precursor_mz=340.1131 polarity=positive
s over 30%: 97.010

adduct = [M+H]+
candidate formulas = C17H22ClNO2S (-0.5 ppm), C15H18FN3O3S (+1.6 ppm), C18H17N3O2S (+4.9 ppm); 37 CHNOPSFCl formulas within 5 ppm
formula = C17H22ClNO2S
fragments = 97.010 C5H5S+
groups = methoxy; secondary amine; benzene ring; thiophene; aryl chloride
smiles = CCC(C)NCc1cc(Cl)c(OCc2cccs2)c(OC)c1
instrument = Orbitrap ID-X
collision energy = NCE 60%
